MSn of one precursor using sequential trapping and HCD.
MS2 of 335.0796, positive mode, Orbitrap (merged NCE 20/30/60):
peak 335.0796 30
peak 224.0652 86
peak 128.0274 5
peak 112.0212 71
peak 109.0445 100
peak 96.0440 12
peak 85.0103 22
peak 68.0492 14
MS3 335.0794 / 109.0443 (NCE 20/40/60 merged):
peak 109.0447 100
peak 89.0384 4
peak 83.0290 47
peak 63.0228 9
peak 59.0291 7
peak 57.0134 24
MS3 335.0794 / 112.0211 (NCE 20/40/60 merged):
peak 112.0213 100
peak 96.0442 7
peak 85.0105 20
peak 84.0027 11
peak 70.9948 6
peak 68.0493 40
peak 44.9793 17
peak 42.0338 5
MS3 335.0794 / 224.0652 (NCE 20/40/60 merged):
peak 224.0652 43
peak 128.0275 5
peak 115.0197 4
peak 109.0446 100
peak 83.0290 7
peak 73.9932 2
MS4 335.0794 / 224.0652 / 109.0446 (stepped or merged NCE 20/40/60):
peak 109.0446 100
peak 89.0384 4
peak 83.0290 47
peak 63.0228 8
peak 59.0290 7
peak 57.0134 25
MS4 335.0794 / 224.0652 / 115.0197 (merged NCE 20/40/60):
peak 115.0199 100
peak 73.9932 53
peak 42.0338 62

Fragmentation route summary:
C15H16FN4S2+, minus C8H10N4S2 gives C7H6F+
C15H16FN4S2+, minus C10H10FN3S gives C5H6NS+
C15H16FN4S2+, minus C5H5NS gives C10H11FN3S+, minus C3H5N3S gives C7H6F+
C15H16FN4S2+, minus C5H5NS gives C10H11FN3S+, minus C7H6F gives C3H5N3S+
1. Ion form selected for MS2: [M+H]+
2. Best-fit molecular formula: C15H15FN4S2
3. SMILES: Cc1nnc(SCc2ccccc2F)n1NCc1cccs1
